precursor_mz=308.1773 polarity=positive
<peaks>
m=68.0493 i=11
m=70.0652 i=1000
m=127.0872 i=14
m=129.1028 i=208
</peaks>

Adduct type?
[M+H]+
Possible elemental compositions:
C16H22FN3O2 (+1.4 ppm), C11H23ClFN7 (+4.1 ppm), C19H21N3O (+5.1 ppm); 15 CHNOPSFCl formulas within 10 ppm
Based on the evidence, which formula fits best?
C16H22FN3O2
What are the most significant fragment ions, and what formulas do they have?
129.1028 C6H13N2O+, 70.0652 C4H8N+
Can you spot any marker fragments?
70.0652 = pyrrolinium (proline/pyrrolidine immonium)
Total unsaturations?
7
What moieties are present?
amide; urea; benzene ring; pyrrolidine; aryl fluoride
Give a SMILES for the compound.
CNC(=O)C1CCCN1C(=O)NCCCc1cccc(F)c1
MS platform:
Bruker timsTOF Pro 2
CE:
40 eV
Collision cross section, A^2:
165.1
